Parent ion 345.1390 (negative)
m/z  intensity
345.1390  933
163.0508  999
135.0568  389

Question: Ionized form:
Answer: [M-H]-
Question: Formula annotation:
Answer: C17H22N4O2S
Question: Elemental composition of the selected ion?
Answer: C17H21N4O2S-
Question: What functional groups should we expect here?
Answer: amide; tertiary amine; piperazine; thiophene; pyrimidine
Question: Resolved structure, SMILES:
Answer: Cc1nc(C)c(CC(=O)N2CCN(Cc3ccsc3)CC2)c(=O)[nH]1
Question: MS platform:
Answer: Bruker timsTOF Pro 2
Question: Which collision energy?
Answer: 20/40/60 eV combined
Question: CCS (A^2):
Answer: 191.4
